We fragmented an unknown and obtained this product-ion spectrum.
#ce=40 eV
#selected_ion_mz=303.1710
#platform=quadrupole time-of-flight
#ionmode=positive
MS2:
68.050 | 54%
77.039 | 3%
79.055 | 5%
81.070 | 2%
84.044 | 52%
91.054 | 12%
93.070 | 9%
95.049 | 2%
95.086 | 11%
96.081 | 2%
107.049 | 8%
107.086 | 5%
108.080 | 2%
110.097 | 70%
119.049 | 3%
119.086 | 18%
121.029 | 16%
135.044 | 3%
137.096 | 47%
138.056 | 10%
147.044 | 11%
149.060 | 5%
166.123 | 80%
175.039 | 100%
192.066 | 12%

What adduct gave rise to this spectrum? [M+H]+
Provide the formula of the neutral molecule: C17H22N2O3
Library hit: 3-(3-{6,6-dimethyl-3-azabicyclo[3.1.0]hexan-3-yl}-3-oxopropoxy)benzamide
Structural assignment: CC1(C)C2CN(C(=O)CCOc3cccc(C(N)=O)c3)CC21
